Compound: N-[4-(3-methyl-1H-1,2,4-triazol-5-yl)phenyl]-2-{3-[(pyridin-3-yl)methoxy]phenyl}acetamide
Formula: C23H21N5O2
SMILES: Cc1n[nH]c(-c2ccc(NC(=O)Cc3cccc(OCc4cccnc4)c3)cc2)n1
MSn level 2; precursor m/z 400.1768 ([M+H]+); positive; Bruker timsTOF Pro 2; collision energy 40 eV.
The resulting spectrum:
Major (>30%): m/z 175.0983 [C9H11N4+]
Moderate (5-30%): m/z 92.0502 [C6H6N+], 93.0577 [C6H7N+], 174.0906, 198.0917 [C13H12NO+]
Minor (<5%): m/z 170.0978 [C12H12N+], 181.0896 [C13H11N+], 197.0841 [C11H9N4+], 226.0863 [C14H12NO2+]
